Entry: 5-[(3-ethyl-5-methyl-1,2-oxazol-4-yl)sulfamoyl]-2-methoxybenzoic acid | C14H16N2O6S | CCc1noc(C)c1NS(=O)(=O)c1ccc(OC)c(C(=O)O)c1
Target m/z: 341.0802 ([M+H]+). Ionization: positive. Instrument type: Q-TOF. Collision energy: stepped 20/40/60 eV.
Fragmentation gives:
# above 30% of base peak
95.050	126.080	136.016	151.040	167.035	199.007	215.002	323.070
Ion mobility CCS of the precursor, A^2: 173.4
